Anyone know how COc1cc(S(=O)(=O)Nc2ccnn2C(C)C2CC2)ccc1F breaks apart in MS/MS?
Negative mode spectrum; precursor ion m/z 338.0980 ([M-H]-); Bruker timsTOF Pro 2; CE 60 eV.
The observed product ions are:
82.041:6[C3H4N3-] 89.003:21[C6HO-] 90.012:20 110.018:100 125.041:24[C7H6FO-] 134.073:5[C7H8N3-] 149.028:2 162.037:2 174.986:3 189.003:5[C7H6FO3S-]
